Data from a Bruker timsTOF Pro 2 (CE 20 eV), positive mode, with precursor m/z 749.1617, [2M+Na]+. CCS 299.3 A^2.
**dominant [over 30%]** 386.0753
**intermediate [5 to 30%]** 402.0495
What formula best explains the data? C17H15F2N3O2S.
